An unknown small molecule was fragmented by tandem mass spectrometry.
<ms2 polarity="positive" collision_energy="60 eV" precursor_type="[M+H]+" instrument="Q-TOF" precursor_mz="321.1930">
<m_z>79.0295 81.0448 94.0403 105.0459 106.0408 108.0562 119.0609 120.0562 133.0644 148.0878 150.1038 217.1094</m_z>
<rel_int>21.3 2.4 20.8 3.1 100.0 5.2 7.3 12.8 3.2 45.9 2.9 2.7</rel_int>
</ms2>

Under [M+H]+, neutral M equals 321.1930 - 1.0073 = 320.1857 Da.
Got 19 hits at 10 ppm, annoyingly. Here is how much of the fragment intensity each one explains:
C16H24N4O3 +2.8 ppm, 100%
C14H21FN8 -5.0 ppm, 100%
C9H21FN10O2 +7.6 ppm, 90%
C11H22F2N8O -8.6 ppm, 89%
C21H24N2O -9.8 ppm, 99%
Candidates C16H24N4O3 and C14H21FN8 share identical fragment coverage; final call C16H24N4O3 (+2.8 ppm, RDBE 7).
Working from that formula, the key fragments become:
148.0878 C8H10N3+, loss of C8H15NO3
120.0562 C6H6N3+, loss of C10H19NO3
119.0609 C7H7N2+, loss of C9H18N2O3
108.0562 C5H6N3+, loss of C11H19NO3
106.0408 C5H4N3+, loss of C11H21NO3
94.0403 C4H4N3+, loss of C12H21NO3
79.0295 C4H3N2+, loss of C12H22N2O3
Pieces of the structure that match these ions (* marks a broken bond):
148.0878 *c1ccnc(N2CCCC2)n1
79.0295 *c1ccnc(*)n1
Compound: 4-[(2S,4S)-4-methoxy-2-(methoxymethyl)pyrrolidine-1-carbonyl]-2-(pyrrolidin-1-yl)pyrimidine. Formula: C16H24N4O3. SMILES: COCC1CC(OC)CN1C(=O)c1ccnc(N2CCCC2)n1.
